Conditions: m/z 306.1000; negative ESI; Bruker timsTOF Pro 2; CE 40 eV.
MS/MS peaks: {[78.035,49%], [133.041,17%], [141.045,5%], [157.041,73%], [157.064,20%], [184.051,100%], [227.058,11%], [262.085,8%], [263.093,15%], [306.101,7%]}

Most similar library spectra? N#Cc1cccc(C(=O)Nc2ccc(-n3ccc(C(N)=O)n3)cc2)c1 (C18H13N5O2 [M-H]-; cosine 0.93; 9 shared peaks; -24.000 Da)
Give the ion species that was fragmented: [M-H]-
Neutral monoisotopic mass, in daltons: 307.1069
Elemental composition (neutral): C16H13N5O2
Note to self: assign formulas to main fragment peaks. 263.093 C15H11N4O-, 262.085 C15H10N4O-, 227.058 C11H7N4O2-, 184.051 C10H6N3O-, 78.035 C5H4N-
Calculate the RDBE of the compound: 13
Structure, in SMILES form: NC(=O)c1ccn(-c2ccc(NC(=O)c3ccncc3)cc2)n1
